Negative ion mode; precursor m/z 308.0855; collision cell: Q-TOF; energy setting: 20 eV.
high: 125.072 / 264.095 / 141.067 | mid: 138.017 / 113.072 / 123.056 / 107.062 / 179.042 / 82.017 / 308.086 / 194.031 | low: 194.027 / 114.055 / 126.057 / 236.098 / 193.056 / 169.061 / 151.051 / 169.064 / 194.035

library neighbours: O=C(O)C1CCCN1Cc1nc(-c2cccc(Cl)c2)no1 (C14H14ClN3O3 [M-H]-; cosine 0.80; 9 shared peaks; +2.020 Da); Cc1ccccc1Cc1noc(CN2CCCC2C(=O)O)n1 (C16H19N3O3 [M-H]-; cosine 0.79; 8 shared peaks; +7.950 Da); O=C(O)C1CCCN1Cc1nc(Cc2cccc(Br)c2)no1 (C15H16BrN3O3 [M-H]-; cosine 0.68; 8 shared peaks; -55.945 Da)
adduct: [M-H]-
formula: C14H13F2N3O3
fragments: 264.095 C13H12F2N3O-, 194.031 C9H4F2N2O-, 179.042 C9H5F2N2-, 123.056 C6H7N2O-, 82.017 C3H2N2O-
smiles: O=C(O)C1CCCN1Cc1nc(-c2ccc(F)c(F)c2)no1
name: (2R)-1-{[3-(3,4-difluorophenyl)-1,2,4-oxadiazol-5-yl]methyl}pyrrolidine-2-carboxylic acid
